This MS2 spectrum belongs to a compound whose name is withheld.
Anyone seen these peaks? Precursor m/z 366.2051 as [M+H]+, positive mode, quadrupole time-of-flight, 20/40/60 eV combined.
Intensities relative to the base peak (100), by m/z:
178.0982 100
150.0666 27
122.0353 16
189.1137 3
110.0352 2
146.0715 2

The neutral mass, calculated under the [M+H]+ assumption, is 366.2051 - 1.0073 = 365.1978 Da.
Accurate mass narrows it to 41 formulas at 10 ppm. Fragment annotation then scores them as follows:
C23H27NO3 -3.5 ppm, 100%
C19H23N7O +3.9 ppm, 100%
C18H27N3O5 +7.5 ppm, 100%
Fragment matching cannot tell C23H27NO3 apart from C19H23N7O; the correct formula is C19H23N7O (+3.9 ppm, RDBE 12).
Breaking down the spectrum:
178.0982 C9H12N3O+, loss of C10H12N4
150.0666 C7H8N3O+, loss of C12H16N4
Bond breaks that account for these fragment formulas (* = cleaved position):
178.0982 *C(=O)Nc1cc(C2CC2)n(CC)n1
150.0666 *C(=O)Nc1cc(C2CC2)n(*)n1
The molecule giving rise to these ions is CCn1nc(NC(=O)N2CCN(c3ccc(C#N)cn3)CC2)cc1C1CC1 (C19H23N7O).
